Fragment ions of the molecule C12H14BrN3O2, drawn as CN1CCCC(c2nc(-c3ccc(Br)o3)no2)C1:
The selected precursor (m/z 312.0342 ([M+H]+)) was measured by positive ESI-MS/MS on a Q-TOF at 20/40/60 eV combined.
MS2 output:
tall: 153.103,312.035
medium: 70.066,84.082,98.097,126.092
short: 112.077
Ion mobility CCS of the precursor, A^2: 172.7
